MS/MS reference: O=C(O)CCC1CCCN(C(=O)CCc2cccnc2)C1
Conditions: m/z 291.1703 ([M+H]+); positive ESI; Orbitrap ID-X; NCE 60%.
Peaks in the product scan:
+++ >30%: 134.0597	106.0648	96.0804 | ++ 5-30%: 180.0665	140.1067	140.0349	93.0570	92.0491 | + <5%: 158.1172	109.0400	95.0852	79.0540
